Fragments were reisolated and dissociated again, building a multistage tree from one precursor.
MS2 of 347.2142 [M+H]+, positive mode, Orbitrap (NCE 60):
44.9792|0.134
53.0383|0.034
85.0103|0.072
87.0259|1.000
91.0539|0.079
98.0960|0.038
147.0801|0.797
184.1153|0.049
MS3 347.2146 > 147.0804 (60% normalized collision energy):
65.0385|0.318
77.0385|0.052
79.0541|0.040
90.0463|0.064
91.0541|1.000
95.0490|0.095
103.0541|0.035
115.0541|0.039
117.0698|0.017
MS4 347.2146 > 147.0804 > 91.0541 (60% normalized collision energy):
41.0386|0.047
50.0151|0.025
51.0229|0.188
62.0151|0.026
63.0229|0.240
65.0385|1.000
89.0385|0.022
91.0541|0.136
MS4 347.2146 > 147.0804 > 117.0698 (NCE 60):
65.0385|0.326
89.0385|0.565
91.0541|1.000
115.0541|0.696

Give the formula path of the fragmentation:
C20H31N2OS+ -(C10H20N2S)-> C10H11O+ -(C3H4O)-> C7H7+
C20H31N2OS+ -(C10H20N2S)-> C10H11O+ -(CH2O)-> C9H9+
formula: C20H30N2OS
smiles: CCCc1ccc(C(=O)NCC2CCN(C3CCSC3)CC2)cc1
